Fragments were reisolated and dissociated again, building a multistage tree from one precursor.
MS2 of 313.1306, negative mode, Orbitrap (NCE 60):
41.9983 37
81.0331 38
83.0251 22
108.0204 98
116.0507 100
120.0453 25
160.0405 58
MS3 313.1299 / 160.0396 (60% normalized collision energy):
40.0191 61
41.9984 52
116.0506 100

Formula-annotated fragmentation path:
C16H17N4O3-, minus C7H11N3O gives C9H6NO2-
adduct	[M-H]-
formula	C16H18N4O3
smiles	O=C(CNC(=O)c1ccccc1)Nc1cnn(C2CCOC2)c1
